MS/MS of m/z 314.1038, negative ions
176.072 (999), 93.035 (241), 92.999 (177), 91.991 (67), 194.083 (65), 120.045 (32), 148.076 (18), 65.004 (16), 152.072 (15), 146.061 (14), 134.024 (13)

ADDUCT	[M-H]-
CANDIDATE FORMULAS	C10H17N7O3S (-0.9 ppm), C17H17NO5 (+1.3 ppm), C18H21NS2 (-1.5 ppm); 47 CHNOPSFCl formulas within 10 ppm
FORMULA	C17H17NO5
FRAGMENTS	194.083 C10H12NO3-, 176.072 C10H10NO2-, 120.045 C7H6NO-, 93.035 C6H5O-, 92.999 C5HO2-, 91.991 C5O2-
GROUPS	carboxylic acid, amide, benzene ring, piperidine, furan
SMILES	O=C(O)C1CCCCN1C(=O)c1ccc(Oc2ccccc2)o1
INSTRUMENT	Bruker timsTOF Pro 2
COLLISION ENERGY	40 eV
CCS	176.4
